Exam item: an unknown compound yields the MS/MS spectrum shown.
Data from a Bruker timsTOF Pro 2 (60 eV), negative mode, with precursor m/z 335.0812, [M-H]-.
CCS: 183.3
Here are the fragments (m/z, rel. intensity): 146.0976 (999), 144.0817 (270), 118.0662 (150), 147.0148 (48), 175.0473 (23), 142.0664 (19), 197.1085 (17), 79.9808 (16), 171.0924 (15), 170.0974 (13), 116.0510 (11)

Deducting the [M-H]- adduct from the precursor gives 335.0812 + 1.0073 = 336.0885 Da.
formula_candidates=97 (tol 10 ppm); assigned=C14H16N4O4S; error=-2.2 ppm; rdbe=9
Main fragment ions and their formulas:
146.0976 C10H12N-, loss of C4H3N3O4S
144.0817 C10H10N-, loss of C4H5N3O4S
118.0662 C8H8N-, loss of C6H7N3O4S
Verdict: 3-(1-methyl-1H-1,2,3-triazole-5-sulfonamido)-5,6,7,8-tetrahydronaphthalene-2-carboxylic acid, formula C14H16N4O4S, SMILES Cn1nncc1S(=O)(=O)Nc1cc2c(cc1C(=O)O)CCCC2.
